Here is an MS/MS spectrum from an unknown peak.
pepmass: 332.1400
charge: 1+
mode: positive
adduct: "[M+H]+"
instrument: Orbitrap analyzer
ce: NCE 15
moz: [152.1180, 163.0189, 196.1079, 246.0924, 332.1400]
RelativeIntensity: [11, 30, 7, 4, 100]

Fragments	196.1079 C9H14N3O2+, 163.0189 C9H4FO2+, 152.1180 C8H14N3+
Formula	C17H18FN3O3
Groups	amide; urea; benzene ring; piperidine; furan; aryl fluoride
Smiles	O=C(c1ccc(F)c2occc12)N1CCCC(N2CCNC2=O)C1
